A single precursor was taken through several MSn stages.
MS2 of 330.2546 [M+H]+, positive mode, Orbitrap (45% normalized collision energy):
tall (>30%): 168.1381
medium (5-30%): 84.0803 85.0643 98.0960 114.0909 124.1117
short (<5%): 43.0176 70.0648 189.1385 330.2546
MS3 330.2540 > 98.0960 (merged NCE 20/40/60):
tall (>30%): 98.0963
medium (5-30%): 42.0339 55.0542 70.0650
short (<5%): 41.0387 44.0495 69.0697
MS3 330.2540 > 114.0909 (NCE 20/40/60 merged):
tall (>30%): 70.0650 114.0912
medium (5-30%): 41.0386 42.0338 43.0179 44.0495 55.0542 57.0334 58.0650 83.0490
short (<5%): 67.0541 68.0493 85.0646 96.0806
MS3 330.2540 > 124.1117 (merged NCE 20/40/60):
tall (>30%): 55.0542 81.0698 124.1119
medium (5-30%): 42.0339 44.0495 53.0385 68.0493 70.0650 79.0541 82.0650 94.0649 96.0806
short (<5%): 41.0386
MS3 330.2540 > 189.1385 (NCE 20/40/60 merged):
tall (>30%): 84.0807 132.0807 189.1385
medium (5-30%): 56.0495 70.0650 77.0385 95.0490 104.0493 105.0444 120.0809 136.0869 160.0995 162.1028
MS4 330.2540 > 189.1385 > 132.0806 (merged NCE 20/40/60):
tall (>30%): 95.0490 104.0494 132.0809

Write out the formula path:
C20H32N3O+ -(C14H20N2O)-> C6H12N+
C20H32N3O+ -(C14H20N2)-> C6H12NO+
C20H32N3O+ -(C12H18N2O)-> C8H14N+
C20H32N3O+ -(C8H15NO)-> C12H17N2+ -(C3H7N)-> C9H10N+
Formula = C20H31N3O
Smiles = c1ccc(N2CCN(C3CCN(CC4CCCO4)CC3)CC2)cc1
